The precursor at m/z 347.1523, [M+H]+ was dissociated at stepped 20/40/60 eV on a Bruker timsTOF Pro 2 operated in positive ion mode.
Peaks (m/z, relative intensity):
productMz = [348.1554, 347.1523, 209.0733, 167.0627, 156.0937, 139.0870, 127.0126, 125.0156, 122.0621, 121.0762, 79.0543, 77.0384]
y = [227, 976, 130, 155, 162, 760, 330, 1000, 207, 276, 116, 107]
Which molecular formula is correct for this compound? C19H23ClN2O2
SMILES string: CC(C)(CC(=O)NCc1cccc(CO)n1)Cc1ccc(Cl)cc1
Putative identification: 4-(4-chlorophenyl)-N-{[6-(hydroxymethyl)pyridin-2-yl]methyl}-3,3-dimethylbutanamide
